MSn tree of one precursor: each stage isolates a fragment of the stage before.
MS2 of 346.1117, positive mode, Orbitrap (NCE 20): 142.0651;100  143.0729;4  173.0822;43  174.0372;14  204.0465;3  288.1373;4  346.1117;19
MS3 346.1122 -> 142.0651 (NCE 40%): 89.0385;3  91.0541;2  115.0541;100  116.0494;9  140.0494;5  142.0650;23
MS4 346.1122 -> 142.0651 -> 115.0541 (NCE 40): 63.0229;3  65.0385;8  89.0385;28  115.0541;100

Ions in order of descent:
C19H16N5S+ -(C9H8N4S)-> C10H8N+ -(CHN)-> C9H7+
ADDUCT: [M+H]+
FORMULA: C19H15N5S
SMILES: Cn1c2ccccc2n2c(SCc3cnc4ccccc4c3)nnc12
